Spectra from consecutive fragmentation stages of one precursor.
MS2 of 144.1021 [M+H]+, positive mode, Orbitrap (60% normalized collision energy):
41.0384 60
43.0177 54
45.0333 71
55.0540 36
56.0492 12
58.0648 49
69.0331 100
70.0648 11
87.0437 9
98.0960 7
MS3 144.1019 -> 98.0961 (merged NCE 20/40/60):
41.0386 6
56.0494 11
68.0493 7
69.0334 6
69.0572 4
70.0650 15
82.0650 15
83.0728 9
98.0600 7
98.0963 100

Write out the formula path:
C7H14NO2+ -(CH2O2)-> C6H12N+
MolecularFormula: C7H13NO2
Record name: 2-ethylpyrrolidine-3-carboxylic acid
In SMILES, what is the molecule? CCC1NCCC1C(=O)O
